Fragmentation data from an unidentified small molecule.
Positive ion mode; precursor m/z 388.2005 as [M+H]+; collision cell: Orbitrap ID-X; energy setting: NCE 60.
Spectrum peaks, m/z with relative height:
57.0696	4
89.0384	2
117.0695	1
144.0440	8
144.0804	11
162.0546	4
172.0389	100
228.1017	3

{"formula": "C24H25N3O2", "smiles": "CC(C)Cn1cc(C(=O)NCCc2c[nH]c3ccccc23)c2ccccc2c1=O"}
